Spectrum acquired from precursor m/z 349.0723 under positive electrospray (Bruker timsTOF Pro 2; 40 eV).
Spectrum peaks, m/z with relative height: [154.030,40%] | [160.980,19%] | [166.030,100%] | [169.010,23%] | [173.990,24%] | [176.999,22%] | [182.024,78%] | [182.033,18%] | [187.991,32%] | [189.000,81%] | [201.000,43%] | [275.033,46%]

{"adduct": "[M+H]+", "neutral_mass": "348.0644", "precursor_ion": "C14H19Cl2N2O4+", "fragments": "201.000 C8H7Cl2N2+, 189.000 C7H7Cl2N2+, 176.999 C6H7Cl2N2+, 173.990 C7H6Cl2N+", "formula": "C14H18Cl2N2O4", "smiles": "CCOCC(=O)Nc1cc(Cl)c(NC(=O)COCC)c(Cl)c1"}
